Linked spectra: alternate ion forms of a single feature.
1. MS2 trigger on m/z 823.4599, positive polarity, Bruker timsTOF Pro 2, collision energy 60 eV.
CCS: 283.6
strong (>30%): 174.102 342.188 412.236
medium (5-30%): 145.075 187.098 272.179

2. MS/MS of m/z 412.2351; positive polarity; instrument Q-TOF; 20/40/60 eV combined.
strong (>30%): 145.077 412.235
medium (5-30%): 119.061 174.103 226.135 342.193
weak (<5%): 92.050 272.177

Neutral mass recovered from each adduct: 411.2263 from 823.4599 as [2M+H]+; 411.2278 from 412.2351 as [M+H]+.
Chemical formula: C22H29N5O3. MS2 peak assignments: from the [2M+H]+ precursor, 412.236 C22H30N5O3+, 174.102 C10H12N3+, 145.075 C9H9N2+. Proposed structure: CCOC1(c2nc(C3CCCO3)no2)CCN(Cc2cn3cc(C)ccc3n2)CC1.
